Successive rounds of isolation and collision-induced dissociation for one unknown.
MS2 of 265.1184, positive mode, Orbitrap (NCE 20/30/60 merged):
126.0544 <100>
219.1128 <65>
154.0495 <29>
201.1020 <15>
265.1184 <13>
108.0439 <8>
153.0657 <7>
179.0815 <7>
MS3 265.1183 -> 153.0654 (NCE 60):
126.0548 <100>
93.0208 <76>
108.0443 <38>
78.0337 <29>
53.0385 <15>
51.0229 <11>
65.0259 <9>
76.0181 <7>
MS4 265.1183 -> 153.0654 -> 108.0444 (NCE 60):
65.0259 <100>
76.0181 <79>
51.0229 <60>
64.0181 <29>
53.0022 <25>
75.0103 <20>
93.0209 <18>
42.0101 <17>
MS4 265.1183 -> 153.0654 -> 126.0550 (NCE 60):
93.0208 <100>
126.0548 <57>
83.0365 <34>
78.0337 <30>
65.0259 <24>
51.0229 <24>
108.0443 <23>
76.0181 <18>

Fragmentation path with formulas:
C13H17N2O4+ -(C6H8O2)-> C7H9N2O2+ -(CH3NO)-> C6H6NO+
C13H17N2O4+ -(C6H8O2)-> C7H9N2O2+ -(CHN)-> C6H8NO2+
Fragmented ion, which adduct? [M+H]+. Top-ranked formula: C13H16N2O4. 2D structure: N(C(=O)c1cc(OC)ccn1)C(CC1CC1)C(=O)O.
